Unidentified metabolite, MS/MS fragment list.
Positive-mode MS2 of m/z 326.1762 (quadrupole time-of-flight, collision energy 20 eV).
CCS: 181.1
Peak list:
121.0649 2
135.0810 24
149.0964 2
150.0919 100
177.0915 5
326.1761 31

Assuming [M+H]+, subtracting the adduct gives 326.1762 - 1.0073 = 325.1689 Da for the neutral.
Of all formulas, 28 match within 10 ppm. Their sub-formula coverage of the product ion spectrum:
C17H24FNO4 0.0 ppm, 100%
C20H23NO3 +3.5 ppm, 100%
C14H24N5O2P +6.6 ppm, 100%
Parsimony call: C20H23NO3 (+3.5 ppm, RDBE 10) beats C17H24FNO4, which covers the fragments equally but needs more heteroatom kinds.
The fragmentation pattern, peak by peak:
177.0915 C11H13O2+, loss of C9H11NO
150.0919 C9H12NO+, loss of C11H12O2
135.0810 C9H11O+, loss of C11H13NO2
Rough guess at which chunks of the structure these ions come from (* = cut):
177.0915 *C(=O)CC(C)c1cccc(OC)c1
150.0919 *N1CCc2ccc(O)cc2C1
135.0810 *C(C)c1cccc(OC)c1
ID: COc1cccc(C(C)CC(=O)N2CCc3ccc(O)cc3C2)c1  FORMULA: C20H23NO3
